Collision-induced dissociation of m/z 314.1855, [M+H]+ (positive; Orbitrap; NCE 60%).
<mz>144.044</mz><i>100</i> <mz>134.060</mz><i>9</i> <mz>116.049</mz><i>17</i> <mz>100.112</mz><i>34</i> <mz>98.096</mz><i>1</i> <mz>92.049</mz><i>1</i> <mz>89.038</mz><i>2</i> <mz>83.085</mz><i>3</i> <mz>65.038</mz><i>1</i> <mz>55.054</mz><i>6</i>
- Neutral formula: C18H23N3O2
- Equivalents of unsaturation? 9
- What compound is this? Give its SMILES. CC(NC(=O)c1cc2ccccn2c1)C(=O)N1CCCCC1C
